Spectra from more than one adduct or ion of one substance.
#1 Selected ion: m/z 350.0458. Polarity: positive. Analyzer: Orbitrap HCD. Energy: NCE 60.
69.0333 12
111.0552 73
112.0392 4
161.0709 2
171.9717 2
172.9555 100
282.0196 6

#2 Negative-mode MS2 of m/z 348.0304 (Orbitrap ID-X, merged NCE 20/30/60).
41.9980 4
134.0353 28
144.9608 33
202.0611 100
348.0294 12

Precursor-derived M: 349.0385 from 350.0458 as [M+H]+, 349.0377 from 348.0304 as [M-H]-.
1. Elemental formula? C16H13Cl2N3O2
2. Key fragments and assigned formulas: from the [M-H]- precursor, 202.0611 C10H8N3O2-; 144.9608 C6H3Cl2-; 134.0353 C6H4N3O-; 41.9980 CNO-
3. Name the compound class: Benzene and substituted derivatives / Benzoic acids and derivatives
4. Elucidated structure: O=C(Nc1ccnc(NC(=O)C2CC2)c1)c1c(Cl)cccc1Cl
